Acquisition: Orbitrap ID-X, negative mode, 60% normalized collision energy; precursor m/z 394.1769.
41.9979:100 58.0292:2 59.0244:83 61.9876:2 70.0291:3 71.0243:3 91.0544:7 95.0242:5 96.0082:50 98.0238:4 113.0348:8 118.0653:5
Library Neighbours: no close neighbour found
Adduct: [M-H]-
Neutral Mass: 395.1845
Formula: C22H25N3O4
Fragments: 41.9979 CNO-
Smiles: O=C(CC1NC(=O)N(CCc2ccccc2)C1=O)NC(CO)Cc1ccccc1
